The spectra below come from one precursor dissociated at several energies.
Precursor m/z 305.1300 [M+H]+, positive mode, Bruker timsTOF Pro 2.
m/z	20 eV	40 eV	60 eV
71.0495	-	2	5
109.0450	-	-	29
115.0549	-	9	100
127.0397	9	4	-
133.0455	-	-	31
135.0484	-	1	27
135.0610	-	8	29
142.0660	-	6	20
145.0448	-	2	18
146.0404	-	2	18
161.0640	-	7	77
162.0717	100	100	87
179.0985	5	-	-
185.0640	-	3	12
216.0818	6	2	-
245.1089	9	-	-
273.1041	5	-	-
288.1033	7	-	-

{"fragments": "162.0717 C10H9FN+, 161.0640 C10H8FN+, 146.0404 C9H5FN+, 145.0448 C10H6F+, 135.0484 C8H6FN+, 133.0455 C9H6F+, 109.0450 C7H6F+", "formula": "C16H17FN2O3", "smiles": "COC(=O)C1CC1C(=O)NCCc1c[nH]c2ccc(F)cc12"}
